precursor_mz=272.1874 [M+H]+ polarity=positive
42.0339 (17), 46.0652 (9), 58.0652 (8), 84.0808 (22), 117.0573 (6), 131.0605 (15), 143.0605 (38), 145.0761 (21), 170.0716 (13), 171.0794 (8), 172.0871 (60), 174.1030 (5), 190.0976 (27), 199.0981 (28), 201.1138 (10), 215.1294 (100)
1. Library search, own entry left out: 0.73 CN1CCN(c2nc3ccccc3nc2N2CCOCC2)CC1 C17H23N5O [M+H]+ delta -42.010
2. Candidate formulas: C15H21N5 (+1.6 ppm), C12H22FN5O (-2.6 ppm)
3. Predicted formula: C15H21N5
4. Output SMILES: CN1CCN(c2nc(N(C)C)c3ccccc3n2)CC1
5. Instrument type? Orbitrap ID-X
6. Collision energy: NCE 60%
